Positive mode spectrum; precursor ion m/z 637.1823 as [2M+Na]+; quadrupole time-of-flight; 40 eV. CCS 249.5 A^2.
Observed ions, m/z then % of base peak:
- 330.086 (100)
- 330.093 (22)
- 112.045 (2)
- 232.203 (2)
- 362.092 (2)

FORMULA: C17H13N3O3
PRECURSOR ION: C34H26N6NaO6+
FRAGMENTS: 330.086 C17H13N3NaO3+
GROUPS: benzene ring; pyridine
NAME: 3-{[5-(4-methylphenyl)-1,3-oxazol-2-yl]methyl}-2H,3H-[1,3]oxazolo[4,5-b]pyridin-2-one
SMILES: Cc1ccc(-c2cnc(Cn3c(=O)oc4cccnc43)o2)cc1
